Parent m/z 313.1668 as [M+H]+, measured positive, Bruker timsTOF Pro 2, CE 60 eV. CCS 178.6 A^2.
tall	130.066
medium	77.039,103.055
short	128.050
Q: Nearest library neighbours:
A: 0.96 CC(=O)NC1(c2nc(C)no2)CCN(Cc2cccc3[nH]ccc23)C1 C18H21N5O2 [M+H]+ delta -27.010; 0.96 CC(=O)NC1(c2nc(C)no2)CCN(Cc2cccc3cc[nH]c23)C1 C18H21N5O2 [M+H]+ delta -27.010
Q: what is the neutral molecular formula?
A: C17H20N4O2
Q: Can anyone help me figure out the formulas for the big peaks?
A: 130.066 C9H8N+, 77.039 C6H5+
Q: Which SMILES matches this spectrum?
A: Cc1noc(C2CN(Cc3cccc4[nH]ccc34)CC(C)O2)n1
Q: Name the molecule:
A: 4-{[(2R,6R)-2-methyl-6-(3-methyl-1,2,4-oxadiazol-5-yl)morpholin-4-yl]methyl}-1H-indole
